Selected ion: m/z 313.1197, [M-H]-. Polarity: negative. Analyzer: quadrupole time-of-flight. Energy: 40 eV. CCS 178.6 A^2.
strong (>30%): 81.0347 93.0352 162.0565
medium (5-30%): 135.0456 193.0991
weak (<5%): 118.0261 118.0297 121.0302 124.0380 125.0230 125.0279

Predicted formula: C17H18N2O4
Which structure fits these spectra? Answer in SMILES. Cc1ccoc1C(=O)N1CCN(C(=O)c2ccccc2O)CC1
